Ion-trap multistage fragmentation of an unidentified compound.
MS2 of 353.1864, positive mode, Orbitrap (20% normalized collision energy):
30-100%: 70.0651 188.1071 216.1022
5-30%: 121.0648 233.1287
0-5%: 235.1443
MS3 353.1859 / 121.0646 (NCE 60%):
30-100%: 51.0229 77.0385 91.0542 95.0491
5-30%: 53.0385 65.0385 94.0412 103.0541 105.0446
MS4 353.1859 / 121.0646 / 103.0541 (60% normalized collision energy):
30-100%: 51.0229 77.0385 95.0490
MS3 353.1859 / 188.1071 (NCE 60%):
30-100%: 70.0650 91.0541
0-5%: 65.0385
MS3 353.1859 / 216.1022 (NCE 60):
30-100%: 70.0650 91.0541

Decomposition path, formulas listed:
C21H25N2O3+, minus C13H16N2O2 gives C8H9O+, minus H2O gives C8H7+
C21H25N2O3+, minus C9H11NO2 gives C12H14NO+
C21H25N2O3+, minus C8H11NO gives C13H14NO2+
{"adduct": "[M+H]+", "formula": "C21H24N2O3", "smiles": "CC(NC(=O)C1CCCN1C(=O)Cc1ccccc1)c1cccc(O)c1"}
